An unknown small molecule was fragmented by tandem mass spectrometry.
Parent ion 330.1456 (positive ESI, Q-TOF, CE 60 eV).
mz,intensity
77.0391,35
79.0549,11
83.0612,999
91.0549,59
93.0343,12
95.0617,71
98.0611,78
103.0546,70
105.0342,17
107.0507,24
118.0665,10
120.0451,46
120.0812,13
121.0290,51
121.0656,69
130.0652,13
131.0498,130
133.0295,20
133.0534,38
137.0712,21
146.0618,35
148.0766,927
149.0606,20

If [M+H]+ is correct, the neutral compound is 330.1456 - 1.0073 = 329.1383 Da.
Formula: C17H19N3O4, +2.3 ppm, RDBE 10 (one of 47 candidates at 10 ppm).
Interpreting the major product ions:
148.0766 C9H10NO+, loss of C8H10N2O3
131.0498 C9H7O+, loss of C8H13N3O3
98.0611 C5H8NO+, loss of C12H12N2O3
95.0617 C5H7N2+, loss of C12H13NO4
83.0612 C4H7N2+, loss of C13H13NO4
Substructures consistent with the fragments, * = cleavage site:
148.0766 *C1c2ccccc2OCCN1*
95.0617 *Cn1cc(C)cn1
83.0612 *n1cc(C)cn1
Formula C17H19N3O4 - structure C1(C(=O)O)c2ccccc2OCCN1C(=O)CCn1cc(C)cn1.
